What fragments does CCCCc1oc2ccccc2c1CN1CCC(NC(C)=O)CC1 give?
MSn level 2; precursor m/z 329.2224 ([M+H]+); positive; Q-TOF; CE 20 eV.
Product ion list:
Peak m/z	INTENSITY	Annotation
143.119	10	C7H15N2O+
145.065	54	C10H9O+
187.112	100	C13H15O+
329.222	8	C20H29N2O2+
